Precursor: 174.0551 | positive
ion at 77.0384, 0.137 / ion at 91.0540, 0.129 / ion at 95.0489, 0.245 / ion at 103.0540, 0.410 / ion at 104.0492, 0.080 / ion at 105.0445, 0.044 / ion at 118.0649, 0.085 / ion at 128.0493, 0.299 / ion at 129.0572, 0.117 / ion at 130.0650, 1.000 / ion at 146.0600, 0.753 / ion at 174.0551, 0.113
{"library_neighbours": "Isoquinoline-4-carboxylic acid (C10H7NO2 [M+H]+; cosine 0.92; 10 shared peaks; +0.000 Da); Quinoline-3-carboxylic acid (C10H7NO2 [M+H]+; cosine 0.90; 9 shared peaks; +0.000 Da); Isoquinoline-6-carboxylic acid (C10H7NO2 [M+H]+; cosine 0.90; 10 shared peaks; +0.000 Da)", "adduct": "[M+H]+", "neutral_mass": "173.0477", "formula": "C10H7NO2", "neutral_losses": "CO (carbon monoxide) to 146.0600, CO2 (carbon dioxide) to 130.0650, CH2O2 (formic acid (or H2O + CO)) to 128.0493", "groups": "carboxylic acid; benzene ring; pyridine", "smiles": "O=C(O)c1ccnc2ccccc12", "name": "Quinoline-4-carboxylic acid", "instrument": "Orbitrap ID-X", "collision_energy": "NCE 60"}
